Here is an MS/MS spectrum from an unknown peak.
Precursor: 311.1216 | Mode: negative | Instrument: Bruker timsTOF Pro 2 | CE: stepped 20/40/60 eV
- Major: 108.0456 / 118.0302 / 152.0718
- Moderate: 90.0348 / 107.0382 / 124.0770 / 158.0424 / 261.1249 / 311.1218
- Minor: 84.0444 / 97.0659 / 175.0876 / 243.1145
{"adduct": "[M-H]-", "formula": "C15H18F2N2O3", "smiles": "O=C(CCCNC(=O)C1CC1)Nc1ccccc1OC(F)F"}
